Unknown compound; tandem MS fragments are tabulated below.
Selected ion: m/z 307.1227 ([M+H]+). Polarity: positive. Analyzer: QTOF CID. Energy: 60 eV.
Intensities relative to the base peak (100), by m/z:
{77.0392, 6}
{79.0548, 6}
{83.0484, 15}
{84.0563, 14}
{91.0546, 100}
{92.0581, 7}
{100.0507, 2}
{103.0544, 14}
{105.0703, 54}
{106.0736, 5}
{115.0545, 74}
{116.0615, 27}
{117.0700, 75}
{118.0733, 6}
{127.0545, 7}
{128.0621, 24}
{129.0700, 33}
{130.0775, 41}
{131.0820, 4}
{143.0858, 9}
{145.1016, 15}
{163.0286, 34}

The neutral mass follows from [M+H]+ as 307.1227 - 1.0073 = 306.1154 Da.
Within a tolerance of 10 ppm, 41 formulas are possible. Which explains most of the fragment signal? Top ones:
C12H12F2N8 +0.4 ppm, 84%
C14H18N4O2S +1.2 ppm, 87%
C9H13F3N8O -3.3 ppm, 82%
C15H19N2O3P +6.8 ppm, 83%
Result: C14H18N4O2S explains the most MS/MS signal at +1.2 ppm, RDBE 8.
Formulas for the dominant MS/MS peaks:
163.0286 C3H7N4O2S+, loss of C11H12
145.1016 C11H13+, loss of C3H6N4O2S
130.0775 C10H10+, loss of C4H9N4O2S
129.0700 C10H9+, loss of C4H10N4O2S
128.0621 C10H8+, loss of C4H11N4O2S
117.0700 C9H9+, loss of C5H10N4O2S
115.0545 C9H7+, loss of C5H12N4O2S
105.0703 C8H9+, loss of C6H10N4O2S
91.0546 C7H7+, loss of C7H12N4O2S; benzyl/tropylium
Which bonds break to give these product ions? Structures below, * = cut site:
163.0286 *NS(=O)(=O)c1cnnn1C
145.1016 *CC1CCCc2ccccc21
130.0775 *C1CCCc2ccccc21
129.0700 *C1CCCc2ccccc21
All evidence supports C14H18N4O2S with the connectivity Cn1nncc1S(=O)(=O)NCC1CCCc2ccccc21.
Record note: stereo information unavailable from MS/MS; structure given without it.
